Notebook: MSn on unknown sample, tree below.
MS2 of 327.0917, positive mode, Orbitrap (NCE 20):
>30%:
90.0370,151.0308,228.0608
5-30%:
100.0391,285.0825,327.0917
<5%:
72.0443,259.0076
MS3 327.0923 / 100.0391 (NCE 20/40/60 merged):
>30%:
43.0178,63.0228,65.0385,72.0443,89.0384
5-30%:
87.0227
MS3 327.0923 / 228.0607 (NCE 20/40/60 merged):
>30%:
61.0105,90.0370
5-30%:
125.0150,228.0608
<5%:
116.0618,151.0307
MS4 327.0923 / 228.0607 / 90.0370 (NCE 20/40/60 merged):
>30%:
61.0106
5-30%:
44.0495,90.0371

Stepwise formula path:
C15H20ClN2O2S+, minus C11H14ClNS gives C4H6NO2+
C15H20ClN2O2S+, minus C4H5NO2 gives C11H15ClNS+, minus C8H7Cl gives C3H8NS+
{"adduct": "[M+H]+", "formula": "C15H19ClN2O2S", "smiles": "CC(=O)NCC(=O)N1CCSC(c2ccccc2Cl)CC1"}
